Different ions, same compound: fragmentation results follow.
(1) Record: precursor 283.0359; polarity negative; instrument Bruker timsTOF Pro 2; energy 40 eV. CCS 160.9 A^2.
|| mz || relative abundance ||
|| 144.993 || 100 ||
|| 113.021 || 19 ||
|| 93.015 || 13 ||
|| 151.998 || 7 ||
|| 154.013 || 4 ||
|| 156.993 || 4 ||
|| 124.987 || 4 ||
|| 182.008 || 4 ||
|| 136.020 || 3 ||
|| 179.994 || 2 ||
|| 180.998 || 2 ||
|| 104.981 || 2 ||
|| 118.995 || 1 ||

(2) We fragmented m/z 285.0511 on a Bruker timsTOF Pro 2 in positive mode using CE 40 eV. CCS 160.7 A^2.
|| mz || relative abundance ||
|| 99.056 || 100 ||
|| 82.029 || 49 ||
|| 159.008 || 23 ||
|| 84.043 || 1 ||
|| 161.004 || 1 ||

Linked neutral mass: 284.0432 from 283.0359 as [M-H]-; 284.0438 from 285.0511 as [M+H]+
Give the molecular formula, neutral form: C12H10F2N2O2S
Annotated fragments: from the [M-H]- precursor, 154.013 C7H5FNS-, 151.998 C7H3FNS-, 144.993 C6H3F2S-, 113.021 C6H3F2-, 93.015 C6H2F-
Putative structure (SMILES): Cc1cc(NC(=O)CSc2ccc(F)cc2F)on1
